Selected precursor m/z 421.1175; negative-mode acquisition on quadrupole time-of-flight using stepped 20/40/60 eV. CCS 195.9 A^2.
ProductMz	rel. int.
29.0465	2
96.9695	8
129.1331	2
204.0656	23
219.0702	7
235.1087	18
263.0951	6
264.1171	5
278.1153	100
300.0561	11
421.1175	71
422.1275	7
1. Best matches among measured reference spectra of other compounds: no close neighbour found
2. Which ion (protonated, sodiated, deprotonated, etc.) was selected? [M+HCOO]-
3. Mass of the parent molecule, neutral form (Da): 376.1205
4. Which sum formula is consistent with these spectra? C17H20N4O4S
5. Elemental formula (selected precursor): C18H21N4O6S-
6. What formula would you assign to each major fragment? 278.1153 C13H16N3O4-, 235.1087 C12H15N2O3-
7. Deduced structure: n1cscc1COc1ccc(C(=O)N2CCC(NC(N)=O)C2)cc1OC
8. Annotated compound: (1-{3-methoxy-4-[(1,3-thiazol-4-yl)methoxy]benzoyl}pyrrolidin-3-yl)urea
